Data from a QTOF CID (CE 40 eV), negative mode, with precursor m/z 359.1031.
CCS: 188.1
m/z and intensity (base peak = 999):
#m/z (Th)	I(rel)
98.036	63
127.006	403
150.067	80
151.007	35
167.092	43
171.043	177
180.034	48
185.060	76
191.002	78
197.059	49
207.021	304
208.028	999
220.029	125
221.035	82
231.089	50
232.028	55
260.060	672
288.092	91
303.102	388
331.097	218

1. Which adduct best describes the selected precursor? [M-H]-
2. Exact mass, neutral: 360.1102
3. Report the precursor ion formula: C16H16ClN6O2-
4. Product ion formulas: 260.060 C13H11ClN3O-, 220.029 C10H7ClN3O-, 208.028 C9H7ClN3O-
5. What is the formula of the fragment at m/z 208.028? C9H7ClN3O-
6. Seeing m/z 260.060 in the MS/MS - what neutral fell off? C3H5N3O
7. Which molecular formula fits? C16H17ClN6O2
8. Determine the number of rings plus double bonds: 11
9. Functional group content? tertiary amine; pyridine; piperidine; pyrimidine; aryl chloride
10. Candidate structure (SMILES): n1c(CN2CCCCC2c2nc(=O)[nH][nH]2)cc(=O)n2cc(Cl)ccc12
11. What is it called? 5-[1-({7-chloro-4-oxo-4H-pyrido[1,2-a]pyrimidin-2-yl}methyl)piperidin-2-yl]-2,3-dihydro-1H-1,2,4-triazol-3-one
